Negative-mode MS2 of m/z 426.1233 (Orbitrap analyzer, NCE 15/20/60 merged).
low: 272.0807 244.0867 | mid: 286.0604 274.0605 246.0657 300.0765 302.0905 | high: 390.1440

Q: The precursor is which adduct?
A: [M+Cl]-
Q: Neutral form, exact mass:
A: 391.1532
Q: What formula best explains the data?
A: C22H21N3O4
Q: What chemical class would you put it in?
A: Diazanaphthalenes / Benzodiazines
Q: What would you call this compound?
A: Icotinib
Q: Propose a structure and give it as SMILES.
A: C#Cc1cccc(Nc2ncnc3cc4c(cc23)OCCOCCOCCO4)c1
